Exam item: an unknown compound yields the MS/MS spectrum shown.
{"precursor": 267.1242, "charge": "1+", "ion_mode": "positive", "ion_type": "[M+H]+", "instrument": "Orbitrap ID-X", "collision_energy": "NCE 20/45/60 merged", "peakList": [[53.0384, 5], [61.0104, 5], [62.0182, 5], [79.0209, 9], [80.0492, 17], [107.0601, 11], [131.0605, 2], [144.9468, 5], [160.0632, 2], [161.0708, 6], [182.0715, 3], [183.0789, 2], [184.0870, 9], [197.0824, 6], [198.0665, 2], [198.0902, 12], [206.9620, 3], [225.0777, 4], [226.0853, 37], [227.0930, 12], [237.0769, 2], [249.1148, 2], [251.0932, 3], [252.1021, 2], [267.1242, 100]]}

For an [M+H]+ ion, the uncharged species has mass 267.1242 - 1.0073 = 266.1169 Da.
Formula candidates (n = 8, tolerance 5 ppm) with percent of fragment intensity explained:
C15H14N4O +0.6 ppm, 83%
C12H23FOS2 -1.9 ppm, 62%
C7H18N6O3S +3.1 ppm, 80%
The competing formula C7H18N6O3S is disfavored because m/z 161.0708, explained by C15H14N4O as C9H9N2O+, is not a subformula ion of it.
Record: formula C15H14N4O; mass accuracy +0.6 ppm; RDBE 11; chosen by fragment support.
Going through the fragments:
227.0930 C12H11N4O+, loss of C3H4
226.0853 C12H10N4O+, loss of C3H5
184.0870 C11H10N3+, loss of C4H5NO
107.0601 C6H7N2+, loss of C9H8N2O
80.0492 C5H6N+, loss of C10H9N3O
Putative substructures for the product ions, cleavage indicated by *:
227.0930 *N1c2ncccc2C(=O)Nc2c(C)ccnc21
226.0853 *N1c2ncccc2C(=O)Nc2c(C)ccnc21
107.0601 *Nc1c(C)ccnc1*
80.0492 *c1cccnc1*
Thus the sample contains 2-cyclopropyl-7-methyl-2,4,9,15-tetrazatricyclo[9.4.0.03,8]pentadeca-1(15),3(8),4,6,9,11,13-heptaen-10-ol (C15H14N4O), drawn as Cc1ccnc2c1NC(=O)c1cccnc1N2C1CC1.
Based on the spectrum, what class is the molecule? Organonitrogen compounds / Amines
Reported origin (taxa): Stachybotrys chartarum, Corynandra viscosa
